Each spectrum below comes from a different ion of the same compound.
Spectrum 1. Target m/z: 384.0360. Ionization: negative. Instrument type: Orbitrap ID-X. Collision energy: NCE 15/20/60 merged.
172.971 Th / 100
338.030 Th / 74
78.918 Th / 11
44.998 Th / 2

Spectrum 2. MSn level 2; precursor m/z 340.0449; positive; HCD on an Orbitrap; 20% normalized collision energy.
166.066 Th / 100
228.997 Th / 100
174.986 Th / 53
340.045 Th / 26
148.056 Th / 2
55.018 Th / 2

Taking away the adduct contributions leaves 339.0378 from 384.0360 as [M+HCOO]-; 339.0376 from 340.0449 as [M+H]+.
FORMULA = C14H15BrFN3O
FRAGMENTS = from the [M+HCOO]- precursor, 338.030 C14H14BrFN3O-, 78.918 Br-
SMILES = Cc1nn(CCC(=O)Nc2ccc(F)cc2)c(C)c1Br
